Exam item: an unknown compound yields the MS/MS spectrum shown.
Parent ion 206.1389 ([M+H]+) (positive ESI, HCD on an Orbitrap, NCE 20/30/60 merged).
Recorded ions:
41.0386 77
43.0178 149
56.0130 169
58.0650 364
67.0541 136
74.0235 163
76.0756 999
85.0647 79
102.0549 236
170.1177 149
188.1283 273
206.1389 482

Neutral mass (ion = [M+H]+): 206.1389 - 1.0073 = 205.1316 Da.
Lone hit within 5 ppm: C9H19NO4; error +1.1 ppm; RDBE 1.
Going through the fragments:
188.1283 C9H18NO3+, loss of water (H2O)
170.1177 C9H16NO2+, loss of two waters (H4O2)
102.0549 C4H8NO2+, loss of C5H12O2
76.0756 C3H10NO+, loss of C6H10O3
74.0235 C2H4NO2+, loss of C7H16O2
67.0541 C5H7+, loss of C4H13NO4
58.0650 C3H8N+, loss of C6H12O4
56.0130 C2H2NO+, loss of C7H18O3
43.0178 C2H3O+, loss of C7H17NO3
Matched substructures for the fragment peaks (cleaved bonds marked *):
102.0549 *C(=O)NCCCO
76.0756 *NCCCO
74.0235 *NC(=O)C(*)O
58.0650 *CCCN*
Compound: CC(C)(CO)C(O)C(=O)NCCCO; Formula: C9H19NO4
Compound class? Fatty amides
